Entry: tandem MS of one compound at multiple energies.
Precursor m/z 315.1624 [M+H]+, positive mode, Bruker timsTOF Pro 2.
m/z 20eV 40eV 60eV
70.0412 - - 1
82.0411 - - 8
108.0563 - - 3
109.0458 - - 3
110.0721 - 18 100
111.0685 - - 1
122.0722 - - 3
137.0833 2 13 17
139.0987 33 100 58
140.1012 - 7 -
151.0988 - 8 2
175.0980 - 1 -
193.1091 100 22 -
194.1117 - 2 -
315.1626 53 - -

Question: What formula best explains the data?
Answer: C17H19FN4O
Question: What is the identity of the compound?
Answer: 3-{1-[2-(4-fluorophenyl)cyclobutanecarbonyl]pyrrolidin-3-yl}-4H-1,2,4-triazole
Question: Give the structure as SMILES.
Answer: O=C(C1CCC1c1ccc(F)cc1)N1CCC(c2nnc[nH]2)C1
